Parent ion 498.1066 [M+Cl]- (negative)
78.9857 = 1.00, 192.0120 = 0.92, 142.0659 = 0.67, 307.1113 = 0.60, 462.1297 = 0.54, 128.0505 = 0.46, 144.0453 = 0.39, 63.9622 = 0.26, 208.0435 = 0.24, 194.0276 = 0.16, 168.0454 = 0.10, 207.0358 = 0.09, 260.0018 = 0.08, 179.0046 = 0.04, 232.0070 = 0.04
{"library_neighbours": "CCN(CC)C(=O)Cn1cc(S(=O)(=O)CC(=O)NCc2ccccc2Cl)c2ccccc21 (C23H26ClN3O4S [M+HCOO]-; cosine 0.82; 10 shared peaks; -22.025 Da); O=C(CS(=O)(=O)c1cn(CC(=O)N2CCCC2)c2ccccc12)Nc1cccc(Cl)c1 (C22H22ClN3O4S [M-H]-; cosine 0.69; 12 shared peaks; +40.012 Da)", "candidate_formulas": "C12H27ClF4N5O5P (-0.5 ppm), C20H25F4N3OS2 (-0.7 ppm), C22H23F2N3O4S (-1.2 ppm), C21H21F3N5O2P (-2.8 ppm), C20H29Cl2FN3O2P (+2.9 ppm); 145 CHNOPSFCl formulas within 5 ppm", "formula": "C22H23F2N3O4S", "groups": "amide, sulfone, benzene ring, indole, aryl fluoride", "smiles": "CCN(CC)C(=O)Cn1cc(S(=O)(=O)CC(=O)Nc2ccc(F)cc2F)c2ccccc21", "instrument": "Orbitrap ID-X, MSn scans merged into one pseudo-MS2", "collision_energy": "stepped or merged NCE 15/20/40/60"}
